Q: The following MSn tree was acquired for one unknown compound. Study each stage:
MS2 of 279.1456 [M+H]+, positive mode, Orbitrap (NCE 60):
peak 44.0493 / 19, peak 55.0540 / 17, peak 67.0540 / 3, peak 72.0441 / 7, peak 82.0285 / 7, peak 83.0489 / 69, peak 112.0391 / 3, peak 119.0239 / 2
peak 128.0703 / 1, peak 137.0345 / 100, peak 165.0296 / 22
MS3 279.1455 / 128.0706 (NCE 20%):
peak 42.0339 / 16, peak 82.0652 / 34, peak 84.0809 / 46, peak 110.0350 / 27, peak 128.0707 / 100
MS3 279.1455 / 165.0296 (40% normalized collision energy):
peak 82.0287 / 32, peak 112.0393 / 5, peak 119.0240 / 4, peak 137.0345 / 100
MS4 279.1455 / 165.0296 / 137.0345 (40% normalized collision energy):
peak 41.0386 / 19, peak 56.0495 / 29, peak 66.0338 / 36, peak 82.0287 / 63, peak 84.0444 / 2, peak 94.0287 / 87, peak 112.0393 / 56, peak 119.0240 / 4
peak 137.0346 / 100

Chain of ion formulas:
C13H19N4O3+, minus C7H9N3O gives C6H10NO2+
MolecularFormula:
C13H18N4O3
Proposed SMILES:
CN(CC1CCOC1)C(=O)Nc1cccc(C(N)=O)n1
